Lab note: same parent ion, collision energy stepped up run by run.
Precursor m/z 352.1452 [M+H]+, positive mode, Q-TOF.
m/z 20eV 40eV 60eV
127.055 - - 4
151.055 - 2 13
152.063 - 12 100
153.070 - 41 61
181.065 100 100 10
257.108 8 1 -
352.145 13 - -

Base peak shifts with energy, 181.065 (C13H9O+) first, then 152.063 (C12H8+) at the top of the ramp.
FRAGMENTS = 181.065 C13H9O+, 153.070 C12H9+, 152.063 C12H8+, 151.055 C12H7+
FORMULA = C23H17N3O
SMILES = c1cccc(-c2ccc(C(=O)N(c3ccccn3)c3ccccn3)cc2)c1
